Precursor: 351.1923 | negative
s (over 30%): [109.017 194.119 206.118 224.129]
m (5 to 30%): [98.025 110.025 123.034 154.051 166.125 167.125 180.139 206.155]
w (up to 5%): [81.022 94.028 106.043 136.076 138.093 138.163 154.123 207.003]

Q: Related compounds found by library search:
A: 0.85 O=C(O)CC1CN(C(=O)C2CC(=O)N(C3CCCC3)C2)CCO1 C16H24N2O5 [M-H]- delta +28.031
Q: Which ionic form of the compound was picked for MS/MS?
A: [M-H]-
Q: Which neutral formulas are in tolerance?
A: C18H28N2O5 (-0.7 ppm), C19H24N6O (-4.5 ppm), C20H30FO2P (+8.0 ppm); 36 CHNOPSFCl formulas within 10 ppm
Q: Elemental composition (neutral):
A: C18H28N2O5
Q: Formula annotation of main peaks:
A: 224.129 C12H18NO3-; 194.119 C11H16NO2-; 180.139 C11H18NO-; 166.125 C10H16NO-; 154.051 C7H8NO3-; 123.034 C6H5NO2-; 110.025 C5H4NO2-; 109.017 C5H3NO2-
Q: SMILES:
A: O=C(O)CC1CN(C(=O)C2CC(=O)N(C3CCCCCC3)C2)CCO1
Q: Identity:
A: 2-[4-(1-cycloheptyl-5-oxopyrrolidine-3-carbonyl)morpholin-2-yl]acetic acid
Q: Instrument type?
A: Bruker timsTOF Pro 2
Q: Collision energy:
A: 60 eV
Q: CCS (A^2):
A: 195.1
